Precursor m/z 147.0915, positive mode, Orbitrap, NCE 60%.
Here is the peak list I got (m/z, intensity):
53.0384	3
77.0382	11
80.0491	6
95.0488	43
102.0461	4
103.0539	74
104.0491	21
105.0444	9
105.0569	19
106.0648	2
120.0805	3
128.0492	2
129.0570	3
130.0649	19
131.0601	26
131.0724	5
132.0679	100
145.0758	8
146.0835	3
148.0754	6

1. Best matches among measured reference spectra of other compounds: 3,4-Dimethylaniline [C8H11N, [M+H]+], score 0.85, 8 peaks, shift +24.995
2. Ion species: [M+H]+
3. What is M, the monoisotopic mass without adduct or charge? 146.0844
4. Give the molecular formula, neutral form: C9H10N2
5. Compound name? 5-Amino-2-methylindole
6. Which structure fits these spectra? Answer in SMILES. Cc1cc2cc(N)ccc2[nH]1
